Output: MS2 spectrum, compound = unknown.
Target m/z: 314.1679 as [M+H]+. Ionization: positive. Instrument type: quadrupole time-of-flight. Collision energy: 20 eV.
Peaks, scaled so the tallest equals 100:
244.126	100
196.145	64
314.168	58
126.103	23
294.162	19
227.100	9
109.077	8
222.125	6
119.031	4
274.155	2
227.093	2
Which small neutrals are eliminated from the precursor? FH (hydrogen fluoride) to 294.162
Proposed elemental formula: C15H21F2N3O2
Structural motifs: amide, piperidine
Any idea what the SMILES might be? FC(F)C1CC1C(=O)N1CCC(c2noc(C(C)C)n2)CC1
Which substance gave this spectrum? 1-[(1S,2S)-2-(difluoromethyl)cyclopropanecarbonyl]-4-[5-(propan-2-yl)-1,2,4-oxadiazol-3-yl]piperidine
